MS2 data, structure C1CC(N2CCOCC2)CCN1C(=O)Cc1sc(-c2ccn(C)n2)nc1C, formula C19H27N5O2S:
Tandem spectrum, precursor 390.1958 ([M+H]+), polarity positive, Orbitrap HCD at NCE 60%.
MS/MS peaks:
<pre>
84.0806 / 7 C5H10N+
85.0105 / 7
113.0054 / 7
125.0167 / 28 C5H5N2S+
178.0434 / 2 C8H8N3S+
192.0590 / 27 C9H10N3S+
193.0668 / 12 C9H11N3S+
220.0539 / 100 C10H10N3OS+
</pre>
